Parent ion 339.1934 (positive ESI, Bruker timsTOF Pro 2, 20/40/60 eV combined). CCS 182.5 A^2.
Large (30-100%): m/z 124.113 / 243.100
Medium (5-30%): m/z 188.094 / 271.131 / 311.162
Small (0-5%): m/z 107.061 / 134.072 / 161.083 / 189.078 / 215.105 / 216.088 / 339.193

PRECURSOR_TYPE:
[M+H]+
Which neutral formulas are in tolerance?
C15H23FN6O2 (-1.6 ppm), C18H22N6O (+1.8 ppm), C10H23F5N6O (+2.3 ppm), C15H28F2N2O2S (+6.4 ppm), C18H27FN2OS (+9.8 ppm); 36 CHNOPSFCl formulas within 10 ppm
Neutral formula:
C18H22N6O
What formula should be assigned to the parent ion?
C18H23N6O+
Identify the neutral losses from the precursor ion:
C2H4 (ethylene) to 311.162
2D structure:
Cc1cc(C)n2ncc(-c3noc(C4CCN4C4CCCC4)n3)c2n1
